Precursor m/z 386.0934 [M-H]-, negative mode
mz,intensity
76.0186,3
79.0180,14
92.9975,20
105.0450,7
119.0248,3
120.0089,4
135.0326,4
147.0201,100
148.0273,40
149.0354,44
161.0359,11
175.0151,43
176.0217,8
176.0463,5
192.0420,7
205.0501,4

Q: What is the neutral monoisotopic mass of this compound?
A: 387.0986
Q: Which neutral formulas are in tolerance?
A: C19H18ClN3O4 (+5.4 ppm), C16H20Cl2FN5O (-5.7 ppm), C18H18N3O5P (+5.9 ppm), C9H19ClF5N7S (-6.3 ppm), C9H15F6N5O5 (+7.6 ppm); 145 CHNOPSFCl formulas within 10 ppm
Q: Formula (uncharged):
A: C19H18ClN3O4
Q: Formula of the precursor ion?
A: C19H17ClN3O4-
Q: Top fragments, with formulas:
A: 192.0420 C8H6N3O3-, 176.0463 C8H6N3O2-, 175.0151 C8H3N2O3-, 161.0359 C8H5N2O2-, 149.0354 C7H5N2O2-, 147.0201 C7H3N2O2-, 105.0450 C6H5N2-, 79.0180 C5H3O-
Q: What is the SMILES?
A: Cc1oc2nc[nH]c(=O)c2c1C(=O)N1CC(CO)C(c2ccc(Cl)cc2)C1
Q: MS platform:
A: Bruker timsTOF Pro 2
Q: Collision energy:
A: 60 eV
Q: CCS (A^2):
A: 189.3
